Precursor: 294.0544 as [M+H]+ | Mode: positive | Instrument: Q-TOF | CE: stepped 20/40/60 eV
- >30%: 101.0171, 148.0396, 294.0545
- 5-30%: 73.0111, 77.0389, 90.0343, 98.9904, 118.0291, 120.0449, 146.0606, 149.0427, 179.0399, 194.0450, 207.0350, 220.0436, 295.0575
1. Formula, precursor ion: C12H12N3O4S+
2. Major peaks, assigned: 194.0450 C9H8NO4+; 148.0396 C8H6NO2+; 101.0171 C3H5N2S+
3. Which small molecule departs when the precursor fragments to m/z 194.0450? C3H4N2S
4. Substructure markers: 77.0389 = phenyl
5. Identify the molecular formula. C12H11N3O4S
6. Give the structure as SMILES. N(C(=O)c1snnc1C)c1cccc(OCC(=O)O)c1
7. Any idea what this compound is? 2-[3-(4-methyl-1,2,3-thiadiazole-5-amido)phenoxy]acetic acid
